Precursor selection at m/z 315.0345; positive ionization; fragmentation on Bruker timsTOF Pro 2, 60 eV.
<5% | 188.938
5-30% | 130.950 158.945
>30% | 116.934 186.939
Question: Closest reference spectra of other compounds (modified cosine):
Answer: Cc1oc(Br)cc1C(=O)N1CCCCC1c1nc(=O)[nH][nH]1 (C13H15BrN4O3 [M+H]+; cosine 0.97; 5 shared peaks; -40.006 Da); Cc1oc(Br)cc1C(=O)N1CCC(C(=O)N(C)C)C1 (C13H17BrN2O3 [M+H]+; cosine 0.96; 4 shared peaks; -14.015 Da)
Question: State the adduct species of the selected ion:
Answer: [M+H]+
Question: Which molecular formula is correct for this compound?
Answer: C12H15BrN2O3
Question: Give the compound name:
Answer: rac-(4aR,7aS)-4-(5-bromo-2-methylfuran-3-carbonyl)-octahydropyrrolo[3,4-b][1,4]oxazine
Question: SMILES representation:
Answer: Cc1oc(Br)cc1C(=O)N1CCOC2CNCC21
